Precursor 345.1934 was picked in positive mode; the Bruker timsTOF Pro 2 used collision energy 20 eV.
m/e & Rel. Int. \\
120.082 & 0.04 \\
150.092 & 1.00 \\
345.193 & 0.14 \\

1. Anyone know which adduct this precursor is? [M+H]+
2. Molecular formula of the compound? C18H24N4O3
3. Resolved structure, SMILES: COc1nc(C)cc(C)c1CN1CC2COCC2(c2nnc(C)o2)C1
